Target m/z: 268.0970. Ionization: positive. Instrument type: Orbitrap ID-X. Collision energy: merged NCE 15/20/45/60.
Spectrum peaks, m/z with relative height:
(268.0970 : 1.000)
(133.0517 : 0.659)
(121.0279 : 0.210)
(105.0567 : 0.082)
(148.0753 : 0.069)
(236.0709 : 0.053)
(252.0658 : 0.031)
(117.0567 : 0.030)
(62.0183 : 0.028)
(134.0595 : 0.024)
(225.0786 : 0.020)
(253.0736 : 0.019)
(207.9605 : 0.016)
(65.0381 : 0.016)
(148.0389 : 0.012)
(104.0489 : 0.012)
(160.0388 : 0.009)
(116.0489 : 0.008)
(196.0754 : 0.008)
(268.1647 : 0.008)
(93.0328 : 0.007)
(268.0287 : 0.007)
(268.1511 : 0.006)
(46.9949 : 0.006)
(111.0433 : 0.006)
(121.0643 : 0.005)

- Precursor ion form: [M+H]+
- Mass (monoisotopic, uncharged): 267.0895
- m/z 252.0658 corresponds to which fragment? C15H10NO3+
- Losses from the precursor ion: CH4O (methanol) to 236.0709
- Which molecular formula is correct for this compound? C16H13NO3
- Ring/double-bond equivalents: 11
- Which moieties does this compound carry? methoxy; aniline nitrogen; benzene ring
- Structure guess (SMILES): Nc1c(OC)cccc1-c1cc(=O)c2ccccc2o1
- Which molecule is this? 2-(2-amino-3-methoxyphenyl)-4H-1-benzopyran-4-one
